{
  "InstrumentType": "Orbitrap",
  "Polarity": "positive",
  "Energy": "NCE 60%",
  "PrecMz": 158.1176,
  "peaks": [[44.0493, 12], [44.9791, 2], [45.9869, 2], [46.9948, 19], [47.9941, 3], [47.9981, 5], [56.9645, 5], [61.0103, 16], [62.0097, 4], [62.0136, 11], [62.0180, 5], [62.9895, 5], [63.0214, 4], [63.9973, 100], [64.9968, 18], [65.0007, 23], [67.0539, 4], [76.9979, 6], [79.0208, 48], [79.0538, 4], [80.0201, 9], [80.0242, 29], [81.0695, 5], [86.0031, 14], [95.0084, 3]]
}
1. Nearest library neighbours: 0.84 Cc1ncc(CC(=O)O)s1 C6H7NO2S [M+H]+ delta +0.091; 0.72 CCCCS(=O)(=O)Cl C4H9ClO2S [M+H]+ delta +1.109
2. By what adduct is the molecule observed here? [M+H]+
3. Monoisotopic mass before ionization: 157.1103
4. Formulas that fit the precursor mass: C8H15NO2 (+0.3 ppm)
5. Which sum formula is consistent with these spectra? C8H15NO2
6. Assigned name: 3-(1-methylpyrrolidin-2-yl)propanoic acid
7. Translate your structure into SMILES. CN1CCCC1CCC(=O)O
